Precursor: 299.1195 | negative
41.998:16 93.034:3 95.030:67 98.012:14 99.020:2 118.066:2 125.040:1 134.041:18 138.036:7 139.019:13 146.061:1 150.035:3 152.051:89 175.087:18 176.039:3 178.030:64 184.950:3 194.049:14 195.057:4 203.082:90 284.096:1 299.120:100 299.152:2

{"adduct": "[M-H]-", "formula": "C17H17FN2O2", "smiles": "CC(NC(=O)CNC(=O)c1cccc(F)c1)c1ccccc1", "instrument": "Orbitrap ID-X", "collision_energy": "NCE 30"}
